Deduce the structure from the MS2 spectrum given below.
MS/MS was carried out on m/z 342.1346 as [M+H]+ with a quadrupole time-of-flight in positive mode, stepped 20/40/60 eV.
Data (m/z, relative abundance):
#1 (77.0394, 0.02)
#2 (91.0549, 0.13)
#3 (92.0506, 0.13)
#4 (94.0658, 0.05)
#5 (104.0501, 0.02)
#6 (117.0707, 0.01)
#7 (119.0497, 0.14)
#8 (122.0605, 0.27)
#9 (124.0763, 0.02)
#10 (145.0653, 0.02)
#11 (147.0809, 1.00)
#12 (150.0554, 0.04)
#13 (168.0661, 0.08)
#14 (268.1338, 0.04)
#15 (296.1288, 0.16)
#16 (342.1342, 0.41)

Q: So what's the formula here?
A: C19H19NO5
Q: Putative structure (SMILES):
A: O=C(O)COc1cccc(NC(=O)Cc2ccc3c(c2)CCCO3)c1
